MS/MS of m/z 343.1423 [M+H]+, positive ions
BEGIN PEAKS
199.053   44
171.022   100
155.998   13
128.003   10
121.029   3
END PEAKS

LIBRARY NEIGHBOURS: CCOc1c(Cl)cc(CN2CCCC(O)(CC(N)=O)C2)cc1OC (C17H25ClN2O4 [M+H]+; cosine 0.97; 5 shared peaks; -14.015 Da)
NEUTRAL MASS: 342.1346
FORMULA: C16H23ClN2O4
PRECURSOR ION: C16H24ClN2O4+
FRAGMENTS: 155.998 C7H5ClO2+, 128.003 C6H5ClO+, 121.029 C7H5O2+
GROUPS: amide, methoxy, tertiary amine, benzene ring, morpholine, aryl chloride
NAME: (2R,3S)-4-[(3-chloro-4-ethoxy-5-methoxyphenyl)methyl]-2-methylmorpholine-3-carboxamide
SMILES: CCOc1c(Cl)cc(CN2CCOC(C)C2C(N)=O)cc1OC
INSTRUMENT: Bruker timsTOF Pro 2
COLLISION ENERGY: 20/40/60 eV combined
CCS: 181.8
